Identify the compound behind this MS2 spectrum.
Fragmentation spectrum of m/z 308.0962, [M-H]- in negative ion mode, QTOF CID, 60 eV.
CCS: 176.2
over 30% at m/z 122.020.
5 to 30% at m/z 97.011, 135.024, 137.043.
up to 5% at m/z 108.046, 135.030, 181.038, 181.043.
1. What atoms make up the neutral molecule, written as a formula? C15H19NO4S
2. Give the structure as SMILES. Cc1ccsc1C1CC1C(=O)N1CCOC(CC(=O)O)C1
